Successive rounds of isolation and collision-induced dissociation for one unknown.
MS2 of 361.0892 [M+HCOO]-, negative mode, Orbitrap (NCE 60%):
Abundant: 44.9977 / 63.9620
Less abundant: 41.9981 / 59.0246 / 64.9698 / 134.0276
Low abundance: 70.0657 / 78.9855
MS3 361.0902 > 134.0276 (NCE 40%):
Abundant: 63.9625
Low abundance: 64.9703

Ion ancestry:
C14H21N2O5S2- -(C10H13NO3S)-> C4H8NO2S-
Question: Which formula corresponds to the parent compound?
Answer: C13H20N2O3S2
Question: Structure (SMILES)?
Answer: Cc1ccc(CC(C)NC(=O)N2CCS(=O)(=O)CC2)s1
Question: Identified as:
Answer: N-[1-(5-methylthiophen-2-yl)propan-2-yl]-1,1-dioxo-1lambda6-thiomorpholine-4-carboxamide
